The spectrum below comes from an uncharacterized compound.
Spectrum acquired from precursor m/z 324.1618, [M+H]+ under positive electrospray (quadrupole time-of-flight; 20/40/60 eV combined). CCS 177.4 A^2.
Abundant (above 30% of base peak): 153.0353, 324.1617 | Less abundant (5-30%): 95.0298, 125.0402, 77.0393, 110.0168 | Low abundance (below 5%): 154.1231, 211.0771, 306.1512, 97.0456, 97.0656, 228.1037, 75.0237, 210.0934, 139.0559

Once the [M+H]+ adduct is accounted for, M = 324.1618 - 1.0073 = 323.1545 Da.
How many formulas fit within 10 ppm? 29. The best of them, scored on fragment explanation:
C11H26N5O2PS +0.1 ppm, 82%
C17H22FNO4 +3.8 ppm, 100%
C17H23ClFN3 -6.0 ppm, 85%
C20H21NO3 +7.4 ppm, 91%
C8H21F4N7S +9.3 ppm, 76%
Fragment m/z 95.0298 (C6H4F+) is derivable from C17H22FNO4 only; C20H21NO3 lacks the atoms for it.
Final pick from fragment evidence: C17H22FNO4, at +3.8 ppm, RDBE 7.
Fragment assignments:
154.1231 C9H16NO+, loss of C8H7FO3
153.0353 C8H6FO2+, loss of C9H17NO2
125.0402 C7H6FO+, loss of C10H17NO3
110.0168 C6H3FO+, loss of C11H20NO3
95.0298 C6H4F+, loss of C11H19NO4
Observed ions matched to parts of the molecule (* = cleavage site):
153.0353 *C(=O)c1ccc(OC)c(F)c1
125.0402 *c1ccc(OC)c(F)c1
110.0168 *Oc1ccc(*)cc1F
95.0298 *c1ccc(*)c(F)c1
Final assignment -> 4-(3-fluoro-4-methoxybenzoyl)-2-methyl-1,9-dioxa-4-azaspiro[5.5]undecane, C17H22FNO4, c1cc(C(=O)N2CC(C)OC3(CCOCC3)C2)cc(F)c1OC
